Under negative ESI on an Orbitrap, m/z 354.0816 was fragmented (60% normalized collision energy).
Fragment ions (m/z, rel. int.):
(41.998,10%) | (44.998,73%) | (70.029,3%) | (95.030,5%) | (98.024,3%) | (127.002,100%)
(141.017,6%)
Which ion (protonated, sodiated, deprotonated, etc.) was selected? [M+HCOO]-
Predicted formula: C15H16FNO3S
Ion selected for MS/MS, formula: C16H17FNO5S-
What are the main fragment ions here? 127.002 C6H4FS-, 95.030 C6H4F-, 41.998 CNO-
Q: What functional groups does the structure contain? amide; alcohol; thioether; benzene ring; furan; aryl fluoride
Tentative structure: S(CC(=O)NCC(C)(O)c1ccco1)c1ccc(F)cc1
